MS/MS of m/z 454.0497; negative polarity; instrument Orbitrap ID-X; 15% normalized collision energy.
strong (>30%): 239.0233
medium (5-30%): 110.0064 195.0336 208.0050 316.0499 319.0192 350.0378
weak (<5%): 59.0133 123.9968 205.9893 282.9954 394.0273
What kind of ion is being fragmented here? [M-H]-. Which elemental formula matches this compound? C16H17N5O7S2. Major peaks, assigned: 394.0273 C14H12N5O5S2-; 123.9968 C4H2N3S-; 110.0064 C5H4NS-. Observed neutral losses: C2H4O2 (acetic acid) to 394.0273. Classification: Beta lactams. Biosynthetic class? Amino acids and Peptides; β-lactams; Cephalosporins. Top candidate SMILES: CON=C(C(=O)NC1C(=O)N2C(C(=O)O)=C(COC(C)=O)CSC12)c1csc(N)n1. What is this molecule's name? cefotaxime. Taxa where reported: Melodinus khasianus, Melodinus cochinchinensis.
